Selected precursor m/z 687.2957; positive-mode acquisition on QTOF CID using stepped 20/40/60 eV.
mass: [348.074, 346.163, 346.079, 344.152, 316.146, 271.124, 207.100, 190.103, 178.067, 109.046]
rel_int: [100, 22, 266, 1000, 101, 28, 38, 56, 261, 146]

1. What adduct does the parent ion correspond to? [2M+H]+
2. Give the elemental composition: C17H18FN5O2
3. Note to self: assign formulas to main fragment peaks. 344.152 C17H19FN5O2+
4. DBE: 11
5. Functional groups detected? amide; lactam; benzene ring; piperidine; aryl fluoride
6. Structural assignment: O=C1NCC2C1CCCN2C(=O)c1cn(Cc2cccc(F)c2)nn1
7. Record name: (4aR,7aS)-1-{1-[(3-fluorophenyl)methyl]-1H-1,2,3-triazole-4-carbonyl}-octahydro-1H-pyrrolo[3,4-b]pyridin-5-one
